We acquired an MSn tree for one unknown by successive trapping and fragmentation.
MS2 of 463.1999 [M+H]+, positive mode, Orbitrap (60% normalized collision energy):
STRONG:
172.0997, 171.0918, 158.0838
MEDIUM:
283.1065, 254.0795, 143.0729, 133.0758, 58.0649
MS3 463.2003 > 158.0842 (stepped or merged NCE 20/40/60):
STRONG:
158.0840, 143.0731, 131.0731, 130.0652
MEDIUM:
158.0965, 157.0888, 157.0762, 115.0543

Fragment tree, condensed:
C25H27F4N2O2+ -(C15H17F4O2)-> C10H10N2+
FORMULA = C25H26F4N2O2
SMILES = Cc1ccc2c(NCC(O)(CC(C)(C)c3cc(F)cc4c3OCC4)C(F)(F)F)cccc2n1
NAME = Mapracorat
